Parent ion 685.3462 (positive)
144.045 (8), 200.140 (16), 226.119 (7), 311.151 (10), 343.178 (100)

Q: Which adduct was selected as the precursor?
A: [2M+H]+
Q: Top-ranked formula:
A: C18H22N4O3
Q: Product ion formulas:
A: 343.178 C18H23N4O3+; 311.151 C17H19N4O2+; 200.140 C9H18N3O2+
Q: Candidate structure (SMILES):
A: COCCN1C(=O)NC2CN(C(=O)c3cc4ccccc4[nH]3)CCC21
Q: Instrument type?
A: Bruker timsTOF Pro 2
Q: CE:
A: 40 eV
Q: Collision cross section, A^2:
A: 253.6
